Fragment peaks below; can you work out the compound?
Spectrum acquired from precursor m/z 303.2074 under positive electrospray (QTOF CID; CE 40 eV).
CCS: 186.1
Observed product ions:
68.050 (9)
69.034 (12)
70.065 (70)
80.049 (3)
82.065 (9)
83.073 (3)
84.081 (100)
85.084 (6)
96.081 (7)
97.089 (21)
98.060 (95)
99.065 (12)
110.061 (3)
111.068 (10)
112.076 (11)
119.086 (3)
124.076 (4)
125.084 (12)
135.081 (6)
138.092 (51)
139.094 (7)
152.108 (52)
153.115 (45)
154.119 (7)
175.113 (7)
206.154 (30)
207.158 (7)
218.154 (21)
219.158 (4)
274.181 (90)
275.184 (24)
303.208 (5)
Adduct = [M+H]+
Precursor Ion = C18H27N2O2+
Formula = C18H26N2O2
Rdbe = 7
Smiles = Cc1ccc(OC2CCN(C(=O)C3CCNC3)CC2)cc1C
